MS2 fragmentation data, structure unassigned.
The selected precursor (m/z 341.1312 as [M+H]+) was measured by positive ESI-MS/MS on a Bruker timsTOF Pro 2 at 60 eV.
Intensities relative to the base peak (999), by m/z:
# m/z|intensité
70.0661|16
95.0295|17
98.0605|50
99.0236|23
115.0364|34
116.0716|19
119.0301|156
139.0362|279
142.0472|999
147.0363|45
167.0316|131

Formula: C16H18F2N2O4
Smiles: C(CC(=O)N1CCC(C(=O)O)C1)(NC(C)=O)c1c(F)cccc1F
Name: 1-[3-(2,6-difluorophenyl)-3-acetamidopropanoyl]pyrrolidine-3-carboxylic acid
